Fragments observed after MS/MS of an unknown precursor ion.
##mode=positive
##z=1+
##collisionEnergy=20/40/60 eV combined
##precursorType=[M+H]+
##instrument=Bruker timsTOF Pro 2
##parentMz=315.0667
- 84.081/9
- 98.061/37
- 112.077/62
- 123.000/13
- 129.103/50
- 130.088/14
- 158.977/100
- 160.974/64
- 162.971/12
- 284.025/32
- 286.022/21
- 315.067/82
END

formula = C14H16Cl2N2O2
smiles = Clc1ccc(Cl)cc1CC(=O)NC1CCC(=O)N(C)C1
